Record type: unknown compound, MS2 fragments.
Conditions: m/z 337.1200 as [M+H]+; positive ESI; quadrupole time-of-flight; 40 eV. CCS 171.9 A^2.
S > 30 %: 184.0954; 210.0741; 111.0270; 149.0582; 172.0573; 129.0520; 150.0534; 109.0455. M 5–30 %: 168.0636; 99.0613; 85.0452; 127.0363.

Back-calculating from [M+H]+, 337.1200 - 1.0073 yields a neutral mass of 336.1127 Da.
At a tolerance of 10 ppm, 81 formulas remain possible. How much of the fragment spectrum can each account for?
C9H17FN8O3S -0.3 ppm, 100%
C14H19F3N2O2S +2.4 ppm, 100%
C12H16N8O2S +3.1 ppm, 89%
C10H18FN6O4P +4.8 ppm, 100%
Tie-break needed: C14H19F3N2O2S = C9H17FN8O3S on fragment coverage. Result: C14H19F3N2O2S (+2.4 ppm, RDBE 5).
Main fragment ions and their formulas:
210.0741 C8H11F3NO2+, loss of C6H9NS
184.0954 C7H13F3NO+, loss of C7H7NOS
172.0573 C8H8F2NO+, loss of C6H12FNOS
150.0534 C6H7F3N+, loss of C8H13NO2S
149.0582 C7H8F3+, loss of C7H12N2O2S
129.0520 C4H8F3O+, loss of C10H12N2OS
109.0455 C4H7F2O+, loss of C10H13FN2OS
Each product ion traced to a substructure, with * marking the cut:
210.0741 *C(=O)N1CCC(C(O)C(F)(F)F)CC1
184.0954 *N1CCC(C(O)C(F)(F)F)CC1
So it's O=C(NCCc1cccs1)N1CCC(C(O)C(F)(F)F)CC1, which fits C14H19F3N2O2S.
